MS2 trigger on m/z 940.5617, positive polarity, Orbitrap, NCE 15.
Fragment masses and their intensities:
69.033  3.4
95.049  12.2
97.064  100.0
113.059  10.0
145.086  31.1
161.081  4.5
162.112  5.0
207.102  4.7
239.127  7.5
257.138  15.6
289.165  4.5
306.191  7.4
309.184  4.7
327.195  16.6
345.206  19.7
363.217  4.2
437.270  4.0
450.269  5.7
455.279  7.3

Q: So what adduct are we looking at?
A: [M+NH4]+
Q: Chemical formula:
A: C49H78O16
Q: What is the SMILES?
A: C1=C2CC(OC3CC(OC)C(OC4CC(OC)C(OC5CC(OC)C(O)C(C)O5)C(C)O4)C(C)O3)CCC2(C)C2CC(OC(=O)C=C(C)C(C)C)C3(C)C(O)(C(C)=O)CCC3(O)C2(O)C1
Q: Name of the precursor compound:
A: Qingyangshengenin B
Q: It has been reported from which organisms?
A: Cynanchum caudatum, Cynanchum boudieri, Cynanchum auriculatum
